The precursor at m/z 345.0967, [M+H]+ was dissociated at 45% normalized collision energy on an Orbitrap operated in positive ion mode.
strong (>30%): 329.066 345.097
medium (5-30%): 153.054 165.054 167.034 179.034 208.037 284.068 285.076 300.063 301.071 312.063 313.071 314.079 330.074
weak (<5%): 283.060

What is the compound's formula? C18H16O7
Propose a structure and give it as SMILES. COc1cc(O)c2c(=O)c(O)c(-c3ccc(OC)c(OC)c3)oc2c1
Library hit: Quercetin 3',4',7-trimethyl ether
Natural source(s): Dasiphora fruticosa
